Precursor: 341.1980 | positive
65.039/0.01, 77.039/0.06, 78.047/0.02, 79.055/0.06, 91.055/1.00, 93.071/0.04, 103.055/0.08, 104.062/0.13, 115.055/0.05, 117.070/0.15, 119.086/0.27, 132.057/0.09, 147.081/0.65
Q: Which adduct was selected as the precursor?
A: [M+H]+
Q: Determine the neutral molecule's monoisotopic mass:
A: 340.1899
Q: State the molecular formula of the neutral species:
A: C19H24N4O2
Q: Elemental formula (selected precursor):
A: C19H25N4O2+
Q: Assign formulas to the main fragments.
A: 147.081 C10H11O+, 132.057 C7H6N3+, 119.086 C9H11+, 117.070 C9H9+, 104.062 C8H8+, 103.055 C8H7+, 91.055 C7H7+, 77.039 C6H5+
Q: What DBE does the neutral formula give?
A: 10
Q: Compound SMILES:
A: CC(C)c1ccc(C(=O)N2CCCC(c3cc(C(N)=O)[nH]n3)C2)cc1
Q: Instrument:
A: Bruker timsTOF Pro 2
Q: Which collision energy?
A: 60 eV
Q: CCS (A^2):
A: 189.4
